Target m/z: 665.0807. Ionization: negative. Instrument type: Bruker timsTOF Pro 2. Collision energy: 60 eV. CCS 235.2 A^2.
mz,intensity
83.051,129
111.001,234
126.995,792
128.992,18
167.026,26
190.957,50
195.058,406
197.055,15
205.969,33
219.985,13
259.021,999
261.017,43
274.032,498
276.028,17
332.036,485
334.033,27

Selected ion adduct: [2M-H]-. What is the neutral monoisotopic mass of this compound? 333.0438. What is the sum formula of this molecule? C13H16ClNO5S. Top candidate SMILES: C1CCC1COc1ccc(Cl)cc1S(=O)(=O)NCC(=O)O.
